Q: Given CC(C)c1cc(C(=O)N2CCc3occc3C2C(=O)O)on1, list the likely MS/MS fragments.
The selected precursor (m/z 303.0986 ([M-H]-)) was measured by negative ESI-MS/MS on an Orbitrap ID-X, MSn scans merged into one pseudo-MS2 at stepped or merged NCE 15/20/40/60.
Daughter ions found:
41.0031(100%) <C2HO->
41.9984(54%) <CNO->
65.9981(17%) <C3NO->
67.0061(6%) <C3HNO->
96.0091(27%) <C4H2NO2->
120.0454(5%) <C7H6NO->
132.0455(9%) <C8H6NO->
134.0612(4%) <C8H8NO->
138.0560(55%) <C7H8NO2->
160.0404(8%) <C9H6NO2->
188.0352(11%) <C10H6NO3->
189.0430(35%) <C10H7NO3->
190.0509(95%) <C10H8NO3->
216.0540(30%) <C11H8N2O3->
259.1088(78%) <C14H15N2O3->
303.0989(25%) <C15H15N2O5->
